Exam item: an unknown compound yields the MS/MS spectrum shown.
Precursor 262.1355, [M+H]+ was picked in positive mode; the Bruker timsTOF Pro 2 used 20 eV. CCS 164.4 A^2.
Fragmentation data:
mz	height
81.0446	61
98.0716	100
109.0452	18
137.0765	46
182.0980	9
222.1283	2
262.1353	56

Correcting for [M+H]+, the parent compound comes out at 262.1355 - 1.0073 = 261.1282 Da.
12 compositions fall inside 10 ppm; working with C14H16FN3O (+1.9 ppm; RDBE 8).
Assign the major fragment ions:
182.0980 C10H13FNO+, loss of C4H4N2
137.0765 C9H10F+, loss of C5H7N3O
109.0452 C7H6F+, loss of C7H11N3O; fluorobenzyl
98.0716 C4H8N3+, loss of C10H9FO
81.0446 C4H5N2+, loss of C10H12FNO
Proposed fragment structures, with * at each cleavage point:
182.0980 *NC(=O)C(CC)c1ccc(F)cc1
137.0765 *C(CC)c1ccc(F)cc1
109.0452 *C(*)c1ccc(F)cc1
98.0716 *NCc1ncc[nH]1
Annotation: CCC(C(=O)NCc1ncc[nH]1)c1ccc(F)cc1, C14H16FN3O
